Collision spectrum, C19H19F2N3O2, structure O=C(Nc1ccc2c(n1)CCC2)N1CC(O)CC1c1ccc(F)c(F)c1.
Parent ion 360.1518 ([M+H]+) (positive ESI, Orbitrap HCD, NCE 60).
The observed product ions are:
Ion m/z	60.0443	91.0542	135.0917	136.0757	161.0709	163.0554	164.0433	165.0511	173.0511	182.0778	202.0976
intensity	4	3	11	44	100	2	2	14	3	3	4
